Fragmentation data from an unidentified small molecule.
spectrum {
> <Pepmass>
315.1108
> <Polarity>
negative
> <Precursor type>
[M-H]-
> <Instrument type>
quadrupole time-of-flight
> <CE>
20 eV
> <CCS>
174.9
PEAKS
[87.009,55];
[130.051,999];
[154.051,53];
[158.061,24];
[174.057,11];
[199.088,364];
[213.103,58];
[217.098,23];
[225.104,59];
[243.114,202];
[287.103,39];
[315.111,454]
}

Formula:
C15H16N4O4
Which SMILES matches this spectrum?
Cc1cccc(-n2cc(C(=O)N3CCOC(C(=O)O)C3)nn2)c1
Name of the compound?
4-[1-(3-methylphenyl)-1H-1,2,3-triazole-4-carbonyl]morpholine-2-carboxylic acid
